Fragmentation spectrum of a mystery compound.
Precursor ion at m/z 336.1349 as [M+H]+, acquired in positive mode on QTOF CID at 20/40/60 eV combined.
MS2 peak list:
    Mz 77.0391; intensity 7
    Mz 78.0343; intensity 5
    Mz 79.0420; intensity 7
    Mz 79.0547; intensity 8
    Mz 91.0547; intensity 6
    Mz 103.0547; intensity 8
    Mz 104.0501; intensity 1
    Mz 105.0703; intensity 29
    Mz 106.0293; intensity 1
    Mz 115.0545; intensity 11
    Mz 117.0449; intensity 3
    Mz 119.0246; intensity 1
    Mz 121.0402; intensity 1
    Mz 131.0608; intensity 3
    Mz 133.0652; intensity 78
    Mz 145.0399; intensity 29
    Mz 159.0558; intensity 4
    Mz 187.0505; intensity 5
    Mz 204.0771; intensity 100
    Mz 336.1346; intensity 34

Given [M+H]+, one obtains M = 336.1349 - 1.0073 = 335.1276 Da.
Got 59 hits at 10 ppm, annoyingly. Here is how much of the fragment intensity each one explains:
C16H18FN3O4 -1.5 ppm, 100%
C19H17N3O3 +1.9 ppm, 100%
C9H15F2N9O3 +3.1 ppm, 89%
C9H18FN9O2S -3.6 ppm, 89%
C13H18N7O2P +5.0 ppm, 100%
Candidate C19H17N3O3 preferred (+1.9 ppm, RDBE 13); candidates such as C16H18FN3O4 achieve the same coverage only with more heteroatom kinds.
Fragment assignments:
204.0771 C10H10N3O2+, loss of C9H8O
145.0399 C8H5N2O+, loss of C11H13NO2
133.0652 C9H9O+, loss of C10H9N3O2
115.0545 C9H7+, loss of C10H11N3O3
105.0703 C8H9+, loss of C11H9N3O3
103.0547 C8H7+, loss of C11H11N3O3
79.0547 C6H7+, loss of C13H11N3O3
For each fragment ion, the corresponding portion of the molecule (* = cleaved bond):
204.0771 *NC(=O)c1c(-c2cccnc2)noc1C
145.0399 *c1onc(-c2cccnc2)c1*
133.0652 *C1c2ccccc2CC1O
115.0545 *C1Cc2ccccc2C1*
Candidate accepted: Cc1onc(-c2cccnc2)c1C(=O)NC1c2ccccc2CC1O, C19H17N3O3.
